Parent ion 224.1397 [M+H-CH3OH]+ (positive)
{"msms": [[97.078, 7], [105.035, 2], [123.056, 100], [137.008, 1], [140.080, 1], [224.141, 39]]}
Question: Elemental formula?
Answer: C12H21N3O3
Question: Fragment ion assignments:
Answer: 123.056 C6H7N2O+, 97.078 C5H9N2+
Question: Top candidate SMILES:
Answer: COCC(C)(CCO)NC(=O)c1cnn(C)c1C
Question: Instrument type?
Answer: Bruker timsTOF Pro 2
Question: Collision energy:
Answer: 20 eV
Question: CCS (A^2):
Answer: 149.2
